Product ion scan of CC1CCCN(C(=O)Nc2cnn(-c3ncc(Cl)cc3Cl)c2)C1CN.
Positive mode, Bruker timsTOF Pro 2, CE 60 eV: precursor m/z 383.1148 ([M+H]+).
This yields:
strong (>30%): 112.1125
medium (5-30%): 83.0861 84.0814 95.0860 97.0890 110.0968 129.1391 145.9559 155.1184 172.9672 174.9826 227.9728
weak (<5%): 70.0655 96.0812 109.9798 201.9936
CCS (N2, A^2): 197.7
